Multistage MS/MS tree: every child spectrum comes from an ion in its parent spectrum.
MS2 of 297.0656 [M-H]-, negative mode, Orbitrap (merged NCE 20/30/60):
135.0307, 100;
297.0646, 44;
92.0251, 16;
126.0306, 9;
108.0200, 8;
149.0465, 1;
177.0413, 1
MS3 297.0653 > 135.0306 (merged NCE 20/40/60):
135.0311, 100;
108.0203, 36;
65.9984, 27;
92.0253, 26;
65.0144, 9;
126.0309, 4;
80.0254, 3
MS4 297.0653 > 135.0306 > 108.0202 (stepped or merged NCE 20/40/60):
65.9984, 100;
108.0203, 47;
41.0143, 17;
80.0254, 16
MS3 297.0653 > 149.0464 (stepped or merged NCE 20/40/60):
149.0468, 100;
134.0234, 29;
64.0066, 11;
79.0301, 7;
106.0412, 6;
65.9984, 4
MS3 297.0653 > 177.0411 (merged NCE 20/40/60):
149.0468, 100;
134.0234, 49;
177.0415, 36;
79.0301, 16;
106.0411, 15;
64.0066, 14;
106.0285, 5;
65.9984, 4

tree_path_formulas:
C11H13N4O4S- -(C6H10O3S)-> C5H3N4O- -(CHN)-> C4H2N3O-
C11H13N4O4S- -(C5H8O3S)-> C6H5N4O-
C11H13N4O4S- -(C4H8O2S)-> C7H5N4O2-
1. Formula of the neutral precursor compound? C11H14N4O4S
2. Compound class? 5-deoxyribonucleosides / 5-deoxy-5-thionucleosides
3. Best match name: 5'-Methylthioinosine
4. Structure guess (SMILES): c12[nH]cnc(=O)c1ncn2C1OC(CSC)C(O)C1O
